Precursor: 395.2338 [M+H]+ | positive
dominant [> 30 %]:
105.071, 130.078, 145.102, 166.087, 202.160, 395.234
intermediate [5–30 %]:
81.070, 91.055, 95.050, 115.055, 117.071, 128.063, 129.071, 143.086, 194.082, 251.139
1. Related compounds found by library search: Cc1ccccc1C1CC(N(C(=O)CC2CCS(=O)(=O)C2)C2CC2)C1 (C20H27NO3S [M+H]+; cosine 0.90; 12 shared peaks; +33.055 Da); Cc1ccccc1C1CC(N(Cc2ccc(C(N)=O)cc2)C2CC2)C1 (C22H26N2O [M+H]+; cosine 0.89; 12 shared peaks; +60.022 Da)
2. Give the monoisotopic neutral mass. 394.2256
3. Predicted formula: C24H30N2O3
4. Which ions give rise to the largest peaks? 202.160 C14H20N+; 166.087 C9H12NO2+; 145.102 C11H13+; 130.078 C10H10+; 105.071 C8H9+
5. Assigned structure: Cc1ccccc1C1CC(N(C(=O)CN2C(=O)C3CCCCC3C2=O)C2CC2)C1
6. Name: N-cyclopropyl-2-(1,3-dioxo-octahydro-1H-isoindol-2-yl)-N-[3-(2-methylphenyl)cyclobutyl]acetamide
7. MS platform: Bruker timsTOF Pro 2
8. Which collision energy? stepped 20/40/60 eV
9. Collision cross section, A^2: 201.9
